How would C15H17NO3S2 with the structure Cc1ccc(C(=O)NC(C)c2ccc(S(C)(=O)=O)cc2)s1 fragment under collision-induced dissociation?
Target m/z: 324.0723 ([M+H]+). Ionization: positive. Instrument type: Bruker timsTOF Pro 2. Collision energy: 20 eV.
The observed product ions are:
324.0722=21
185.0448=3
183.0483=41
142.0327=100
125.0061=18
121.0652=12
99.0270=6
